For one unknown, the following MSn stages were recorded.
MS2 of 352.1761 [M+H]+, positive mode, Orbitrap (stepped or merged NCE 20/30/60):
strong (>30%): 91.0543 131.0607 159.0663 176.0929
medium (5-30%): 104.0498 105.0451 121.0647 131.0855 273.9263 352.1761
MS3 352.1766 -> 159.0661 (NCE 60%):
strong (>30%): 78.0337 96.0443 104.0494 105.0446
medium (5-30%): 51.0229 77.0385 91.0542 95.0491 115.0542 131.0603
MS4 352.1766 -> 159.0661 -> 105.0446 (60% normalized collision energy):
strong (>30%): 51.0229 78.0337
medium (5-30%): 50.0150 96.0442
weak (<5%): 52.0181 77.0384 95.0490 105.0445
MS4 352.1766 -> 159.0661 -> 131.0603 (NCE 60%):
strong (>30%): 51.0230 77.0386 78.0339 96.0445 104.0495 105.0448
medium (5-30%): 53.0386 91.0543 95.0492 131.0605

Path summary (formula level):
C19H22N5O2+ -(C11H15NO2)-> C8H7N4+ -(C2H2N2)-> C6H5N2+
C19H22N5O2+ -(C11H15NO2)-> C8H7N4+ -(N2)-> C8H7N2+
- Which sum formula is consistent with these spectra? C19H21N5O2
- Putative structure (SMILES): CC(O)(CCc1ccccc1)C(=O)NCc1nc(-c2ccccn2)n[nH]1
